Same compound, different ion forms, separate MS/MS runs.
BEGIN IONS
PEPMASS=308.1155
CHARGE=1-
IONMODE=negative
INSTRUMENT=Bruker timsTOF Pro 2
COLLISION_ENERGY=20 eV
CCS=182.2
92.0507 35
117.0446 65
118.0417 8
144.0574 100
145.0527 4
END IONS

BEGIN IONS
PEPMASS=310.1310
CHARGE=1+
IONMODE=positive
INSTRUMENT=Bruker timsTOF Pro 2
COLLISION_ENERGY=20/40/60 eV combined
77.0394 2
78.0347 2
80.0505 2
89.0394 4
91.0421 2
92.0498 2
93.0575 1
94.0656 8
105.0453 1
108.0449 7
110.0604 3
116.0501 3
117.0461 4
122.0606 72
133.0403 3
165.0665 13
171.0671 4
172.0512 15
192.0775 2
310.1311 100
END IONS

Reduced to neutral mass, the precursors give 309.1228 from 308.1155 as [M-H]-, 309.1237 from 310.1310 as [M+H]+.
Formula	C16H15N5O2
Fragments	from the [M+H]+ precursor, 172.0512 C9H6N3O+, 165.0665 C8H9N2O2+, 122.0606 C7H8NO+, 108.0449 C6H6NO+, 94.0656 C6H8N+
Smiles	COc1ccc(CNC(=O)c2cnn(-c3ccccc3)n2)cn1
